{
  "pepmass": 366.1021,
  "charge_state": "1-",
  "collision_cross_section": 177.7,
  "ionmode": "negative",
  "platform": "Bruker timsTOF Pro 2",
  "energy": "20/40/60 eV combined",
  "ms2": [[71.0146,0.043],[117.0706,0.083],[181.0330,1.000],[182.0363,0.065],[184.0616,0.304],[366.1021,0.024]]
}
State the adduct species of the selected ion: [M-H]-
exact_mass_neutral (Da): 367.1090
Major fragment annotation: 184.0616 C8H10NO4-, 181.0330 C9H9O2S-, 117.0706 C9H9-, 71.0146 C3H3O2-
The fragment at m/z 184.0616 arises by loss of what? C9H10O2S
State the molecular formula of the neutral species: C17H21NO6S
Total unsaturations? 8
Resolved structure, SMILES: O=C(O)C1COCCN1C(=O)CCS(=O)(=O)c1ccc2c(c1)CCC2
